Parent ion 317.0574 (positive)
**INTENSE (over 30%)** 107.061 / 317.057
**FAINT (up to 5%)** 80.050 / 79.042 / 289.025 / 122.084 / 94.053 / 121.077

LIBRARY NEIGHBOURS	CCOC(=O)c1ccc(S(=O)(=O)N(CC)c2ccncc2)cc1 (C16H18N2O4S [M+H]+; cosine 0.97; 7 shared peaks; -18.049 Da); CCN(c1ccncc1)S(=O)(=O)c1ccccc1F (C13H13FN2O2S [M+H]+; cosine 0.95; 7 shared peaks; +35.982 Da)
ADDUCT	[M+H]+
NEUTRAL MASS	316.0493
CANDIDATE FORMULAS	C8H17N2O7PS (+2.3 ppm), C13H11F3N2O2S (+2.5 ppm), C10H15ClF6S (+4.4 ppm), C18H8N2O4 (+5.4 ppm); 82 CHNOPSFCl formulas within 10 ppm
FORMULA	C13H11F3N2O2S
SMILES	CCN(c1ccncc1)S(=O)(=O)c1cc(F)c(F)c(F)c1
INSTRUMENT	Bruker timsTOF Pro 2
COLLISION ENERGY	20/40/60 eV combined
CCS	165.8
